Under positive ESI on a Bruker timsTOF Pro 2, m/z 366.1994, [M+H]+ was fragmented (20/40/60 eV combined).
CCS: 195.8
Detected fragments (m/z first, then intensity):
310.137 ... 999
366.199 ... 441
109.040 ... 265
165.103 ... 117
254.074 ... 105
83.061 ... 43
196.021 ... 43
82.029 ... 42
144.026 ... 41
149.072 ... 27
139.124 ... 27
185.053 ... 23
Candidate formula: C19H25F2N3O2. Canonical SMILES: Cn1cc(C(=O)Nc2cc(F)c(OC(C)(C)C)c(F)c2)c(C(C)(C)C)n1.
